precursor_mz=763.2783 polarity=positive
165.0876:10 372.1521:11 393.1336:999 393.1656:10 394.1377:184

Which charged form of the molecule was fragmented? [2M+Na]+. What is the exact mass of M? 370.1441. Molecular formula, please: C19H19FN4O3. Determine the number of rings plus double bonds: 12. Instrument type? Bruker timsTOF Pro 2. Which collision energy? 60 eV. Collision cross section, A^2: 268.3.
